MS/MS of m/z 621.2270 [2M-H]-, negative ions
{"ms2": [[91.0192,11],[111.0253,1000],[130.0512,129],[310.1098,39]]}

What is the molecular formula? C15H18FNO5
Precursor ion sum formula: C30H35F2N2O10-
Major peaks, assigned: 310.1098 C15H17FNO5-; 130.0512 C5H8NO3-; 111.0253 C6H4FO-
List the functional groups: carboxylic acid, amide, benzene ring, morpholine, aryl fluoride
What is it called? 4-[4-(2-fluorophenoxy)butanoyl]morpholine-3-carboxylic acid
Structure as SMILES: O=C(O)C1COCCN1C(=O)CCCOc1ccccc1F
Which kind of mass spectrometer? Bruker timsTOF Pro 2
Collision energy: 60 eV
CCS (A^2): 236.7
